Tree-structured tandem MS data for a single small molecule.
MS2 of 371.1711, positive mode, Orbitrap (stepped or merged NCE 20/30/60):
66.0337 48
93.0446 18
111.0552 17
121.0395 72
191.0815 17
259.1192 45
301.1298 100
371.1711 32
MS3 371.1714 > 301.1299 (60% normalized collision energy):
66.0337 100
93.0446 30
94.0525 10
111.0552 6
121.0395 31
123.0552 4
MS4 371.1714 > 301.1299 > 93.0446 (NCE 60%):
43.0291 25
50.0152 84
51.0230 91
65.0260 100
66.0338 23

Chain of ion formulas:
C19H23N4O4+ -(C4H6O)-> C15H17N4O3+ -(C10H12N2O3)-> C5H5N2+
ADDUCT	[M+H]+
FORMULA	C19H22N4O4
SMILES	c1(OC)ccc(NC(C)=O)cc1NC(=O)c1ccnc(NC(=O)C(C)C)c1
